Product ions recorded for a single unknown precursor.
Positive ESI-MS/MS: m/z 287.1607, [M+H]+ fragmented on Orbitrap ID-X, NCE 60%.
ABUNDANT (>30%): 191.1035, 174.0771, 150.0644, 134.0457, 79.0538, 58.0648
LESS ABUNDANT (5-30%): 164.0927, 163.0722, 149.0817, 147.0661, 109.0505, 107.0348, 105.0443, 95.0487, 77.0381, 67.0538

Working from [M+H]+: M = 287.1607 - 1.0073 = 286.1534 Da.
Mass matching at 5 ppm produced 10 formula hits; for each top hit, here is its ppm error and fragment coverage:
C14H26N2S2 -1.1 ppm, 27%
C13H22N2O5 +1.9 ppm, 32%
C14H18N6O -2.7 ppm, 100%
C16H21F3O -3.6 ppm, 57%
Discriminating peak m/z 134.0457: C14H18N6O explains as C5H4N5+; C16H21F3O has no candidate.
Looks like C14H18N6O is the answer: fragments fit, -2.7 ppm, RDBE 9.
Here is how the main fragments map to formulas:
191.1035 C8H11N6+, loss of C6H8O
174.0771 C8H8N5+, loss of C6H11NO
150.0644 C5H6N6+, loss of C9H13O
134.0457 C5H4N5+, loss of C9H15NO
95.0487 C6H7O+, loss of C8H12N6
79.0538 C6H7+, loss of C8H12N6O
58.0648 C3H8N+, loss of C11H11N5O
Fragment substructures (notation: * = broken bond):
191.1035 *n1cnc2c(NC3CC3)nc(N)nc21
174.0771 *c1nc(NC2CC2)c2ncn(*)c2n1
150.0644 *Nc1nc(N)nc2c1ncn2*
134.0457 *c1nc(N)nc2c1ncn2*
What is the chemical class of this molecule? Cyclopentyl nucleosides
Spectrum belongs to abacavir (C14H18N6O); structure given as C1C(CO)C=CC1n1cnc2c(NC3CC3)nc(N)nc21.
